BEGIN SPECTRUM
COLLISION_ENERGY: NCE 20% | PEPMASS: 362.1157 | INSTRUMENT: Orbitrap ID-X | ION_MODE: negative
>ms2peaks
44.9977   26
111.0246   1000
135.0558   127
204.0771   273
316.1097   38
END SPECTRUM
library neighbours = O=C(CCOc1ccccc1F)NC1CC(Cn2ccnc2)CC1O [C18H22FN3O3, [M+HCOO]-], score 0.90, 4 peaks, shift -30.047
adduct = [M+HCOO]-
formula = C16H16FN3O3
smiles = O=C(NCCOc1ccc(F)cc1)Nc1cccc(C(N)=O)c1
